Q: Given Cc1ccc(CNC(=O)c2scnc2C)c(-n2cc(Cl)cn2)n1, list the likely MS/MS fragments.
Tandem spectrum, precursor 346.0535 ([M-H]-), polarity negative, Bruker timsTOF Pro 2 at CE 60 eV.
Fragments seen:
70.9967 100
98.0065 11 C4H4NS-
100.9905 8 C3H2ClN2-
CCS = 182.1
